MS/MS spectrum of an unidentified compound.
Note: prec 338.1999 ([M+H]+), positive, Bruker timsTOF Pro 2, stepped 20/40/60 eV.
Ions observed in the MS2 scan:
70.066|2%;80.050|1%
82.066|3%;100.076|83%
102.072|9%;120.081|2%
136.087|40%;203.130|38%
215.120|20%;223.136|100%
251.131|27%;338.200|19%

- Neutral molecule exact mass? 337.1914
- Precursor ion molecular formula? C16H25FN5O2+
- What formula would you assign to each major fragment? 251.131 C12H16FN4O+, 223.136 C11H16FN4+, 215.120 C10H16FN2O2+, 203.130 C11H15N4+, 136.087 C7H10N3+, 102.072 C5H9FN+, 100.076 C5H10NO+
- Calculated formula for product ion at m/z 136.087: C7H10N3+
- Losses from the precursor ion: C4H9NO (morpholine) to 251.131
- Fingerprint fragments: 100.076 = methylene-morpholinium
- Based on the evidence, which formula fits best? C16H24FN5O2
- IHD? 7
- Which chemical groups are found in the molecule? amide; tertiary amine; morpholine; pyrrolidine
- What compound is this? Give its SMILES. C(=O)(C1CC(F)CN1Cc1nnc(C)n1C1CC1)N1CCOCC1
